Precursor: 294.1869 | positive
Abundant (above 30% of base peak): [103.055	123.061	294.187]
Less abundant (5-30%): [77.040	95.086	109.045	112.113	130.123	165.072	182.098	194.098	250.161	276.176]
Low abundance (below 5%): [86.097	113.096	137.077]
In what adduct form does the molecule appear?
[M+H]+
Which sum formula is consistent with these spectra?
C17H24FNO2
Interpreted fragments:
276.176 C17H23FNO+, 123.061 C8H8F+, 112.113 C7H14N+
Neutral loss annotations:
H2O (water) to 276.176
Are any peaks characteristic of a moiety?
109.045 = fluorobenzyl
Which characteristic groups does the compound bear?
amide; benzene ring; aryl fluoride
Structural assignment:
CC1CC(CNC(=O)CC(C)c2ccc(F)cc2)C(C)O1
MS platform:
Bruker timsTOF Pro 2
CE:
stepped 20/40/60 eV
CCS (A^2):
168.9
